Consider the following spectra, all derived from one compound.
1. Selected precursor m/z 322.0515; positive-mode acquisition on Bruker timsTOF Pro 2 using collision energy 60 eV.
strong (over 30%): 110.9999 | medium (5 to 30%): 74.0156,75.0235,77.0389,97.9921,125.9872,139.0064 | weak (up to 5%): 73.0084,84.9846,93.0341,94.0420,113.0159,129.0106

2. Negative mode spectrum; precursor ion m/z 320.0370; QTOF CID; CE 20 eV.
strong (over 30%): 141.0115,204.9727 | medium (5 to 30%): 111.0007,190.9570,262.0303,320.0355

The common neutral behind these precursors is 321.0442 from 322.0515 as [M+H]+; 321.0443 from 320.0370 as [M-H]-.
Composition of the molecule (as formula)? C12H16ClNO5S. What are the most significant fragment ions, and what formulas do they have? from the [M+H]+ precursor, 113.0159 C6H6Cl+; 110.9999 C6H4Cl+; 77.0389 C6H5+; 75.0235 C6H3+; 74.0156 C6H2+. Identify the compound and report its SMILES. CCCN(CC(=O)O)S(=O)(=O)c1cc(Cl)ccc1OC. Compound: 2-(N-propyl-5-chloro-2-methoxybenzenesulfonamido)acetic acid.
